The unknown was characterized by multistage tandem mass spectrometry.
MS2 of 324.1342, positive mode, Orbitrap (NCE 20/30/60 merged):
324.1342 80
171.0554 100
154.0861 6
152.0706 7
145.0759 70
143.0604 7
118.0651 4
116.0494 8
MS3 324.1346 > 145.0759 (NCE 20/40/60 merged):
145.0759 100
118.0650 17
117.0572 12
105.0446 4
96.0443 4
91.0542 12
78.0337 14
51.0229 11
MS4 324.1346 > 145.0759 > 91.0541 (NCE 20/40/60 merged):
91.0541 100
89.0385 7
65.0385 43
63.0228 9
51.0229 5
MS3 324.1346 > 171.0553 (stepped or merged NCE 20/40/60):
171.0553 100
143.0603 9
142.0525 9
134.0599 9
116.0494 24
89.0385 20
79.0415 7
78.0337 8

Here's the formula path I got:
C18H18N3O3+ -(C9H9NO3)-> C9H9N2+ -(C2H2N2)-> C7H7+
C18H18N3O3+ -(C8H11NO2)-> C10H7N2O+
1. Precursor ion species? [M+H]+
2. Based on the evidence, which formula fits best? C18H17N3O3
3. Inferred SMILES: COc1ccc(NC(=O)c2cccn2-c2cccnc2)cc1OC
4. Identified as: N-(3,4-DIMETHOXYPHENYL)-1-(PYRIDIN-3-YL)-1H-PYRROLE-2-CARBOXAMIDE
